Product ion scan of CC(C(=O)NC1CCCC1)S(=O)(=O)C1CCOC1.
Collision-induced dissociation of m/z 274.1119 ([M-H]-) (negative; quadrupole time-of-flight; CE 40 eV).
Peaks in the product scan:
m/z	Int.
63.9626	23
72.0463	11
93.0018	100
140.1085	51
202.0491	4
Collision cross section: 163.2
